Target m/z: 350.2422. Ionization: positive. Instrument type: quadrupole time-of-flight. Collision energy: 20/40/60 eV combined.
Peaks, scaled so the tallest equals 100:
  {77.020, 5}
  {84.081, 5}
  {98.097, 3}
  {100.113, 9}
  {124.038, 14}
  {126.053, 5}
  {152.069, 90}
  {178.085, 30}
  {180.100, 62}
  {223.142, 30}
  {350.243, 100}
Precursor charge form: [M+H]+. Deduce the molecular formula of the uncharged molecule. C17H30F3N3O. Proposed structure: CC(NC1CCN(CCC(F)(F)F)CC1)C(=O)N1CCCCC1C.
